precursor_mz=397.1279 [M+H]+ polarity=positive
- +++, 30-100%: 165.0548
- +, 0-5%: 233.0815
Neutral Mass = 396.1209
Formula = C22H20O7
Class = Organoheterocyclic compounds / Azaphilones
Np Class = Polyketides / Chromanes / Azaphilones
Groups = ester, ketone, phenol, methoxy, benzene ring
Smiles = CC=CC1=CC2=CC(=O)C(C)(OC(=O)c3c(C)cc(O)cc3OC)C(=O)C2=CO1
Name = [7-methyl-6,8-dioxo-3-[(E)-prop-1-enyl]isochromen-7-yl] 4-hydroxy-2-methoxy-6-methylbenzoate
Main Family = Trichocomaceae
Instrument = Orbitrap ID-X
Collision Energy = NCE 20%
